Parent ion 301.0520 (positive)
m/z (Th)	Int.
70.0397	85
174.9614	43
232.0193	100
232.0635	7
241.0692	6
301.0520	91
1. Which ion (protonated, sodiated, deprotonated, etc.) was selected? [M+H]+
2. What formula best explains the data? C11H13ClN4O2S
3. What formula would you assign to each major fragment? 232.0193 C9H11ClNO2S+, 174.9614 C6H4ClO2S+, 70.0397 C2H4N3+
4. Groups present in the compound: sulfonamide; benzene ring; aryl chloride
5. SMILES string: CC(CNS(=O)(=O)c1ccc(Cl)cc1)n1cncn1
6. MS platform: Orbitrap ID-X
7. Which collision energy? 20% (normalized)
